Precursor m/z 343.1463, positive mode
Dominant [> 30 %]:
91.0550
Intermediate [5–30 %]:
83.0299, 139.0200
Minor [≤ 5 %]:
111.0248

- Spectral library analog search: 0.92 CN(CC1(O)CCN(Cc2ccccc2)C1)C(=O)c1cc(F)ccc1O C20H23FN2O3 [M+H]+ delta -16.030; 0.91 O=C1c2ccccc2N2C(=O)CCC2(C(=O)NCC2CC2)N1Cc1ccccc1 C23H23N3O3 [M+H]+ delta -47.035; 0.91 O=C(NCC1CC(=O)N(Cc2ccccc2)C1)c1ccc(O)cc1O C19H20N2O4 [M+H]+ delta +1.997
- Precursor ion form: [M+H]+
- Formula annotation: C19H19FN2O3
- Peak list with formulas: 139.0200 C7H4FO2+, 111.0248 C6H4FO+, 83.0299 C5H4F+
- Which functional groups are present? amide, lactam, phenol, benzene ring, aryl fluoride
- Report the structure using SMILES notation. c1(F)ccc(C(=O)NCC2CC(=O)N(Cc3ccccc3)C2)c(O)c1
- MS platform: Bruker timsTOF Pro 2
- Which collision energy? 60 eV
- CCS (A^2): 175.8
